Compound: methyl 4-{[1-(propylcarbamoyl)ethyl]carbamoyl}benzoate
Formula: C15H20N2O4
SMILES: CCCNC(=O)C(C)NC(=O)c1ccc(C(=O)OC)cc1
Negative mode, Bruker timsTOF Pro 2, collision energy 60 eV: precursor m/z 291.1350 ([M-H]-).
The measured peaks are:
76.0321 999 C6H4-
105.0344 33 C7H5O-
114.0353 72
120.0225 748 C7H4O2-
128.0503 23 C9H6N-
135.0444 109 C8H7O2-
